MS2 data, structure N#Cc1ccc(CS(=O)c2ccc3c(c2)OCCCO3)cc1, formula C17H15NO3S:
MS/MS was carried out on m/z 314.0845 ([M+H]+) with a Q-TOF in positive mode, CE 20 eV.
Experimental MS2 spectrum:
s (30-100%) | 198.0350
m (5-30%) | 116.0499,150.0681,181.0322,265.1103
w (0-5%) | 197.0272,314.0851
